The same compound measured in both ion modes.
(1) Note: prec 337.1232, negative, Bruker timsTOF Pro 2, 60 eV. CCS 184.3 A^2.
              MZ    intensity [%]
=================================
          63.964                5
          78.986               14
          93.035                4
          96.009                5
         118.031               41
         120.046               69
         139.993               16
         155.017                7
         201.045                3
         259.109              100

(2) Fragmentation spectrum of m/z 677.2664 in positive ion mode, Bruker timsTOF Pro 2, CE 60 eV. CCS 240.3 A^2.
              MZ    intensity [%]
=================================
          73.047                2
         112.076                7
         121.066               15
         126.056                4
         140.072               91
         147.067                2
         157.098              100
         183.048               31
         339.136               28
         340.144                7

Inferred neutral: 338.1305 from 337.1232 as [M-H]-, 338.1296 from 677.2664 as [2M+H]+
1. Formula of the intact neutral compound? C16H22N2O4S
2. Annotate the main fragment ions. from the [M-H]- precursor, 155.017 C7H7O2S-, 139.993 C6H4O2S-, 120.046 C7H6NO-, 78.986 CH3O2S-, 63.964 O2S-
3. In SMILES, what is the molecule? CC(NC(=O)C1CCN(C)C(=O)C1)c1ccc(S(C)(=O)=O)cc1
